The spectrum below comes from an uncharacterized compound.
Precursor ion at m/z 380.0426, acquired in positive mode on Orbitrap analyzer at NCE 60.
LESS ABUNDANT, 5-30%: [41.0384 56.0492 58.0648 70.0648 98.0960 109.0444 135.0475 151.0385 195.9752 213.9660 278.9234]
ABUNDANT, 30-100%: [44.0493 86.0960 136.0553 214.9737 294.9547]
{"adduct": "[M+H]+", "neutral_mass": "379.0365", "fragments": "294.9547 C8H9BrFN2O2S+; 278.9234 C7H5BrFN2O2S+; 213.9660 C8H6BrFN+; 98.0960 C6H12N+; 86.0960 C5H12N+; 70.0648 C4H8N+; 56.0492 C3H6N+; 44.0493 C2H6N+", "formula": "C13H19BrFN3O2S", "rdbe": "5", "smiles": "CCCN1CCN(c2c(F)cc(S(N)(=O)=O)cc2Br)CC1"}
